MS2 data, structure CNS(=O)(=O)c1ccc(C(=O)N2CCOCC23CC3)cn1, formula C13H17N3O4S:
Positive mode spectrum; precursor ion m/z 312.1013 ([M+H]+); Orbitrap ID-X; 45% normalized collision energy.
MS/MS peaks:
mz = { 85.052,98.060,104.049,112.075,135.055,140.070,146.060,189.102 };
y = { 467,463,233,999,462,733,299,306 };
